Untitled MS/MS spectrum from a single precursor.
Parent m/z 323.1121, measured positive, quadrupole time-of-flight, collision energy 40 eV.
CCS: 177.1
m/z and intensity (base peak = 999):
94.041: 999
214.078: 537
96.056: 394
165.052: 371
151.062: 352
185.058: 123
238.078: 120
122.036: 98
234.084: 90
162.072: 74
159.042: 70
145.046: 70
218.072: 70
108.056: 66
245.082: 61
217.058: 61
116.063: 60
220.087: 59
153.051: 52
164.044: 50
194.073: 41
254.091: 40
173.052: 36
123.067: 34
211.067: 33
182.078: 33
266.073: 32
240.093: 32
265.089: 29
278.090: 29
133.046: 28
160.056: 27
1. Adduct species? [M+H]+
2. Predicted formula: C15H13F3N4O
3. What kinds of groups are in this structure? amide; benzene ring; trifluoromethyl
4. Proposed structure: Nc1nccnc1C(=O)NC1CC1c1ccccc1C(F)(F)F
5. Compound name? 3-amino-N-{2-[2-(trifluoromethyl)phenyl]cyclopropyl}pyrazine-2-carboxamide
